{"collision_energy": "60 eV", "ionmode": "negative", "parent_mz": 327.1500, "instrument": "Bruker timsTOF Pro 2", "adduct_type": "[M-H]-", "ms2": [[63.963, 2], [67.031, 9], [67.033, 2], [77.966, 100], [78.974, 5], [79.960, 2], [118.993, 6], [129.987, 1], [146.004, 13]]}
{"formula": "C14H24N4O3S", "rdbe": "5", "smiles": "CC(C)CCN(C(=O)CCn1cc(S(N)(=O)=O)cn1)C1CC1", "name": "N-cyclopropyl-N-(3-methylbutyl)-3-(4-sulfamoyl-1H-pyrazol-1-yl)propanamide"}
